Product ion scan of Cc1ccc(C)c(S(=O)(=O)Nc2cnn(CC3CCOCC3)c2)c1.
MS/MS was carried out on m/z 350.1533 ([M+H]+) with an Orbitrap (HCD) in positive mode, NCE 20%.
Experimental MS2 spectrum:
s [over 30%]: 99.0802	350.1529. m [5 to 30%]: 97.0646	180.1130. w [up to 5%]: 252.0796.
